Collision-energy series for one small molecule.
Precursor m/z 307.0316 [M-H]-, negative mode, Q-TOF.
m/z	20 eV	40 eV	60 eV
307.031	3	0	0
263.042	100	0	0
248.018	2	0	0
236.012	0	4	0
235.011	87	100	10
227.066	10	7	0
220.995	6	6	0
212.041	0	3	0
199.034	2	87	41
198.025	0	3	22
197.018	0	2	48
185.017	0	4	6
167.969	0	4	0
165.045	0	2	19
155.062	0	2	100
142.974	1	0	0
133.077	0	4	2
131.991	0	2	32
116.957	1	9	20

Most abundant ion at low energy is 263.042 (C13H12ClN2S-); at high energy it is 155.062 (C10H7N2-).
- Fragment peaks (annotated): 263.042 C13H12ClN2S-; 235.011 C11H8ClN2S-; 155.062 C10H7N2-; 116.957 C4H2ClS-
- What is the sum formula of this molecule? C14H13ClN2O2S
- Assigned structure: C(C)(C)c1nc(C=Cc2cc(Cl)cs2)ncc1C(=O)O
- Identified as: 2-[2-(4-chlorothiophen-2-yl)ethenyl]-4-(propan-2-yl)pyrimidine-5-carboxylic acid
